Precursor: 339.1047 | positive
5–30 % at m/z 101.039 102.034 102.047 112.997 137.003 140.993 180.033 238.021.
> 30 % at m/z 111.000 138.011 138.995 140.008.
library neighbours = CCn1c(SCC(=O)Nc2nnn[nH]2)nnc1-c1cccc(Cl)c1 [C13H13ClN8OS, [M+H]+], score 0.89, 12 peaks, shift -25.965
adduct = [M+H]+
neutral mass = 338.0968
candidate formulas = C15H25Cl2O2P (+1.5 ppm), C15H19ClN4OS (+1.8 ppm), C15H13F3N4O2 (-4.8 ppm), C16H17F2N2O2P (-6.4 ppm); 90 CHNOPSFCl formulas within 10 ppm
formula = C15H19ClN4OS
groups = amide; thioether; benzene ring; aryl chloride
smiles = CCCNC(=O)CSc1nnc(-c2cccc(Cl)c2)n1CC
name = 2-{[5-(3-chlorophenyl)-4-ethyl-4H-1,2,4-triazol-3-yl]sulfanyl}-N-propylacetamide
instrument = Bruker timsTOF Pro 2
collision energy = 60 eV
ccs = 184.0
